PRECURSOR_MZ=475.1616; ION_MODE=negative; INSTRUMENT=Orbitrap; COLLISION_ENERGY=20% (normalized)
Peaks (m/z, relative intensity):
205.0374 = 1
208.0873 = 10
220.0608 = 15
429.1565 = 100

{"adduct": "[M+HCOO]-", "neutral_mass": "430.1641", "formula": "C24H22N4O4", "precursor_ion": "C25H23N4O6-", "smiles": "COc1ccc(C(=O)NCC(=O)Nc2ccc(-n3cnc4ccccc43)cc2)cc1OC"}
